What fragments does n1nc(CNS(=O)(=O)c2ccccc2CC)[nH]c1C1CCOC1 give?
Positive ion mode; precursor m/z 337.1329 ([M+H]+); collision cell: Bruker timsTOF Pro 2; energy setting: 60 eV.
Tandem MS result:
peak	ProductMz	Rel. Int.	Ion
1	68.050	14
2	77.038	100	C6H5+
3	79.054	76	C6H7+
4	83.060	2
5	103.055	69	C8H7+
6	105.070	78	C8H9+
7	108.056	2	C5H6N3+
8	109.045	7
9	110.071	3	C5H8N3+
10	121.063	4
11	122.072	42	C6H8N3+
Ion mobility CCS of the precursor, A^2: 180.8
